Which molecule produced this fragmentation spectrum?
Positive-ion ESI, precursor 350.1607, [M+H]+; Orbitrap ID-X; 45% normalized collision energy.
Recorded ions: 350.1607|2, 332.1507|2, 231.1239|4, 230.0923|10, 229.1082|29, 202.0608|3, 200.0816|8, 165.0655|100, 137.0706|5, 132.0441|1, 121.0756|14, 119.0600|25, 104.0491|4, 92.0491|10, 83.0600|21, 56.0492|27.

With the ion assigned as [M+H]+, the free molecule has mass 350.1607 - 1.0073 = 349.1534.
Taking C19H19N5O2 from the 27 candidates at 5 ppm (-1.3 ppm error, RDBE 13).
Observed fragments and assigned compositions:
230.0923 C12H12N3O2+, loss of C7H8N2
200.0816 C11H10N3O+, loss of C8H10N2O
121.0756 C7H9N2+, loss of C12H11N3O2
119.0600 C7H7N2+, loss of C12H13N3O2
104.0491 C7H6N+, loss of C12H14N4O2
83.0600 C4H7N2+, loss of C15H13N3O2
Cleavage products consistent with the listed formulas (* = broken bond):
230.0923 *C(=O)Nc1c(C)n(C)n(-c2ccccc2)c1=O
200.0816 *Nc1c(C)n(C)n(-c2ccccc2)c1=O
121.0756 *c1cc2c(nn1)CCC2
119.0600 *c1cc2c(nn1)CCC2
All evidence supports C19H19N5O2 with the connectivity Cc1c(NC(=O)c2cc3c(nn2)CCC3)c(=O)n(-c2ccccc2)n1C.
